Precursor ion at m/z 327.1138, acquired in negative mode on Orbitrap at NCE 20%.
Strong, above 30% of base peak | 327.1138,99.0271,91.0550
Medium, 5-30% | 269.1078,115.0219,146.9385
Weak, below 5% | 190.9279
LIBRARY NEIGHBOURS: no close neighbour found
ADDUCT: [M-H]-
FORMULA: C21H16N2O2
NAME: N-[3-(1,3-benzoxazol-2-yl)phenyl]-2-phenylacetamide
SMILES: c1ccccc1CC(=O)Nc1cccc(-c2nc3ccccc3o2)c1
